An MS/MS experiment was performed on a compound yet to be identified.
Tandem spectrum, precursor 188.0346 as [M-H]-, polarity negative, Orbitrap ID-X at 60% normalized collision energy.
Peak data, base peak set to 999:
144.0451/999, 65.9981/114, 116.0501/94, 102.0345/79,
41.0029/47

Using [M-H]-, the arithmetic 188.0346 + 1.0073 gives 189.0419 Da for M.
Entry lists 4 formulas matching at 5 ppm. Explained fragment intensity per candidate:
C5H8ClN5O +0.7 ppm, 12%
C8H9F2NS -2.6 ppm, 13%
C10H7NO3 -3.8 ppm, 100%
Unlike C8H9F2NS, C10H7NO3 can explain m/z 144.0451, namely as C9H6NO-.
Fragment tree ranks C10H7NO3 first (-3.8 ppm, RDBE 8).
Diagnostic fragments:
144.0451 C9H6NO-, loss of carbon dioxide (CO2)
116.0501 C8H6N-, loss of C2O3
Annotation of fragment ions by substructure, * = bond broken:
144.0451 *c1cc(=O)c2ccccc2[nH]1
Pathway/superclass/class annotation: Alkaloids; Anthranilic acid alkaloids; Acridone alkaloids
This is kynurenic acid (C10H7NO3): O=C(O)c1cc(=O)c2ccccc2[nH]1
